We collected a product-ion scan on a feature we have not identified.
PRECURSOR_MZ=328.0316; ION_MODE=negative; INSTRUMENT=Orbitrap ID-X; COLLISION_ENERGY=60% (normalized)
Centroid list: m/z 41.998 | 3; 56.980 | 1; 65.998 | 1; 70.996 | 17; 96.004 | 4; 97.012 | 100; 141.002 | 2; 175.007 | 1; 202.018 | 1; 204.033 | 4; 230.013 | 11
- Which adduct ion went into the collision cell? [M-H]-
- Identify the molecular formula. C16H12ClN3OS
- Give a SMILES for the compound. N(C(=O)c1sccc1C)c1cnc(-c2ccc(Cl)cc2)nc1
- What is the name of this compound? N-[2-(4-chlorophenyl)pyrimidin-5-yl]-3-methylthiophene-2-carboxamide
